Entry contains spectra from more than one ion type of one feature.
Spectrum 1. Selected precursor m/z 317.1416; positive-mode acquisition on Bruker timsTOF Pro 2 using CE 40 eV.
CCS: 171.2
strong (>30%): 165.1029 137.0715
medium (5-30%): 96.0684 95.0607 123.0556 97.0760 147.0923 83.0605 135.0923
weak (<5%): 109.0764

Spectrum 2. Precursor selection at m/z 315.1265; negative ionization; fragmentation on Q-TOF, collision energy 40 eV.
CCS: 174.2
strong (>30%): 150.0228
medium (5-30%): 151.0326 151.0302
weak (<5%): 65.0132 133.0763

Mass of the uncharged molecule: 316.1343 from 317.1416 as [M+H]+; 316.1338 from 315.1265 as [M-H]-.
{"formula": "C16H17FN4O2", "fragments": "from the [M-H]- precursor, 151.0326 C7H4FN2O-; 133.0763 C8H9N2-; 65.0132 C3HN2-", "smiles": "Cn1ccnc1C1OCCCC1Nc1nc2cc(F)ccc2o1"}
